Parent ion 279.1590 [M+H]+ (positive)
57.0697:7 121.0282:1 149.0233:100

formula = C16H22O4
fragments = 149.0233 C8H5O3+; 57.0697 C4H9+
class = Benzene and substituted derivatives / Benzoic acids and derivatives
smiles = C(C)CCOC(=O)c1ccccc1C(=O)OCCCC
name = dibutyl phthalate
instrument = Orbitrap ID-X
collision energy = 30% (normalized)
